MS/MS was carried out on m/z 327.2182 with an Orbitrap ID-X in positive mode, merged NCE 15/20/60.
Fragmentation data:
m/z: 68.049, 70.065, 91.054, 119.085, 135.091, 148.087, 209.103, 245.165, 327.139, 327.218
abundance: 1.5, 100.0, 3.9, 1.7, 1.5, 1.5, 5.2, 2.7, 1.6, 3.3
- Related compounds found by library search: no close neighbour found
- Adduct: [M+H]+
- Exact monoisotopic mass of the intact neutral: 326.2107
- Possible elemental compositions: C19H26N4O (+0.8 ppm), C15H31FO6 (+1.4 ppm), C9H24F2N10O (+2.0 ppm), C18H31ClN2O (-4.8 ppm); 12 CHNOPSFCl formulas within 5 ppm
- Proposed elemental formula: C19H26N4O
- Precursor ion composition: C19H27N4O+
- Any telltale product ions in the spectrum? 91.054 = benzyl/tropylium, 70.065 = pyrrolinium (proline/pyrrolidine immonium)
- SMILES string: CCC(Cc1ccccc1)NC(=O)N1CCCC1c1cnn(C)c1
